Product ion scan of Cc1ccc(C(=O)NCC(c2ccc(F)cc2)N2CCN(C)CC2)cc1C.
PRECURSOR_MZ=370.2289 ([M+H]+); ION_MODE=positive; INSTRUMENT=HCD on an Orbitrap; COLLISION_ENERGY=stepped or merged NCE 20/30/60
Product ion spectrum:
over 30%: 133.0644 [C9H9O+],270.1289 [C17H17FNO+]. 5 to 30%: 101.1069 [C5H13N2+],105.0695 [C8H9+],370.2292 [C22H29FN3O+]. up to 5%: 123.0800.
